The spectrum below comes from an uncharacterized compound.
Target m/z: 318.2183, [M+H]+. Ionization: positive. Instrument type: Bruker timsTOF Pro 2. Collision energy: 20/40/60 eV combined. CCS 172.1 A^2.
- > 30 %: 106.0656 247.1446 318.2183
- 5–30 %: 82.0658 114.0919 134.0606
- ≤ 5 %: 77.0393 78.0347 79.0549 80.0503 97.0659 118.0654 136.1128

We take [M+H]+, so the intact neutral weighs 318.2183 - 1.0073 = 317.2110 Da.
For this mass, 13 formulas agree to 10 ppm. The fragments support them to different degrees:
C18H27N3O2 +2.2 ppm, 98%
C13H28ClN7 +4.9 ppm, 69%
C11H24FN9O +7.1 ppm, 95%
Since C18H27N3O2 explains more fragment intensity than any rival, it was chosen (+2.2 ppm, RDBE 7).
Fragment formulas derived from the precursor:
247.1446 C14H19N2O2+, loss of pyrrolidine (C4H9N)
134.0606 C8H8NO+, loss of C10H20N2O
114.0919 C6H12NO+, loss of C12H16N2O
106.0656 C7H8N+, loss of C11H20N2O2
82.0658 C5H8N+, loss of C13H20N2O2
Fragment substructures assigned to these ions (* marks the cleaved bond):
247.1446 *CC1CC(OC)CN1C(=O)CCc1ccncc1
134.0606 *C(=O)CCc1ccncc1
114.0919 *CC1CC(OC)CN1*
106.0656 *CCc1ccncc1
Annotation: COC1CC(CN2CCCC2)N(C(=O)CCc2ccncc2)C1, C18H27N3O2
Heads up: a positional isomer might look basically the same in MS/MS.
